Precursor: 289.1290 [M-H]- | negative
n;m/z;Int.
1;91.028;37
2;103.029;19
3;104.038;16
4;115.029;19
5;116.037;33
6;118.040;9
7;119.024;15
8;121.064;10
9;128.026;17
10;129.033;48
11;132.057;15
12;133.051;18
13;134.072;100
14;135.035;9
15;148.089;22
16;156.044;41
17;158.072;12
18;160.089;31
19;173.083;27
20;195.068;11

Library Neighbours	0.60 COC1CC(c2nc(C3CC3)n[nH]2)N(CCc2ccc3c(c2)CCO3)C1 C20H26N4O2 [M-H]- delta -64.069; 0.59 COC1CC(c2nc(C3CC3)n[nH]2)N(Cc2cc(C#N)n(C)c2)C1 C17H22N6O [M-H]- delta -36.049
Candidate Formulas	C12H17F3N4O (+2.9 ppm), C11H22ClF3N2O (-3.4 ppm), C10H22N6S2 (+5.3 ppm), C11H19FN4O4 (-9.5 ppm); 21 CHNOPSFCl formulas within 10 ppm
Formula	C12H17F3N4O
Smiles	O(C)C1CC(c2nc(C3CC3)n[nH]2)N(CC(F)(F)F)C1
Instrument	Bruker timsTOF Pro 2
Collision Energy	60 eV
Ccs	178.1
